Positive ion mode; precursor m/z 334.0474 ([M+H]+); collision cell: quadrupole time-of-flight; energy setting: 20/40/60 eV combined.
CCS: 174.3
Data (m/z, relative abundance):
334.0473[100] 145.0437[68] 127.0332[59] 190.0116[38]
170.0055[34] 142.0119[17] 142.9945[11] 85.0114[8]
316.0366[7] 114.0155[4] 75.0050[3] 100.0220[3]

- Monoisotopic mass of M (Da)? 333.0395
- Precursor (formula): C12H11F3N3O3S+
- Can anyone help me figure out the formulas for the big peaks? 316.0366 C12H9F3N3O2S+, 114.0155 C5H2F2N+
- Note: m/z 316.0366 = C12H9F3N3O2S+
- Which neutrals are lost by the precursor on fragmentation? H2O (water) to 316.0366
- Molecular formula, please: C12H10F3N3O3S
- What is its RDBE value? 8
- functional_groups: amide, alcohol, pyridine, thiazole, trifluoromethyl
- What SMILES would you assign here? [nH]1cc(C(=O)Nc2nc(CCO)cs2)cc(C(F)(F)F)c1=O
